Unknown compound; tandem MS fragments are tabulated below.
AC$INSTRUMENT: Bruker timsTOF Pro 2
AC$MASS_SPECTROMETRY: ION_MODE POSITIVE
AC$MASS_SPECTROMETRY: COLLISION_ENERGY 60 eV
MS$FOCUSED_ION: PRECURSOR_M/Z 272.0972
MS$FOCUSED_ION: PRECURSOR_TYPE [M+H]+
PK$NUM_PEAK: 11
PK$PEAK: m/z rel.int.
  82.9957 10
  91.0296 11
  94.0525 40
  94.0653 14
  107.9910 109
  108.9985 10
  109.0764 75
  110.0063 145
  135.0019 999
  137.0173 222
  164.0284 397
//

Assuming [M+H]+, what neutral mass results? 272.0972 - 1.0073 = 271.0899 Da.
Formula: C13H13N5S, +2.8 ppm, RDBE 10 (one of 24 candidates at 10 ppm).
Peak-by-peak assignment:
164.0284 C7H6N3S+, loss of C6H8N2
137.0173 C6H5N2S+, loss of C7H9N3
135.0019 C6H3N2S+, loss of C7H11N3
109.0764 C6H9N2+, loss of C7H5N3S
94.0525 C5H6N2+, loss of C8H8N3S
Product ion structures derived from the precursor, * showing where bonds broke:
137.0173 *c1ncnc2ccsc12
135.0019 *c1ncnc2ccsc12
Formula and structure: C13H13N5S; Cn1cnc2c1CCN(c1ncnc3ccsc13)C2
